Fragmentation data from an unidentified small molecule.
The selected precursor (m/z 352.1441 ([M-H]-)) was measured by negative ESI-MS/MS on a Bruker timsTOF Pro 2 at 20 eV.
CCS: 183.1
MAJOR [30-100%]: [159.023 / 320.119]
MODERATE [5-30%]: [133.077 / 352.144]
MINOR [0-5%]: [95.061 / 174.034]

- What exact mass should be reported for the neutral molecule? 353.1522
- Which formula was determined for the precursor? C15H22N5O3S-
- Composition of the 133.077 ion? C8H9N2-
- Based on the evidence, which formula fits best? C15H23N5O3S
- Which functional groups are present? methoxy, sulfonamide, pyrrolidine, imidazole, pyrazole
- Give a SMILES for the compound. O(C)C1CC(c2nc(C)c(C)[nH]2)N(S(=O)(=O)c2c(C)cnn2C)C1
